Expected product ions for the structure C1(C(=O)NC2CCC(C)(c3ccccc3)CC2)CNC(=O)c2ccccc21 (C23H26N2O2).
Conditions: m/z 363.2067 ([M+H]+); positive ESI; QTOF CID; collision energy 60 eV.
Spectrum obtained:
INTENSE, above 30% of base peak at m/z 91.054 105.070 116.050 128.050 134.061.
MODERATE, 5-30% at m/z 77.039 79.054 81.070 89.039 95.086 115.055 117.070 131.086 144.045 146.060 162.056.
CCS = 197.1
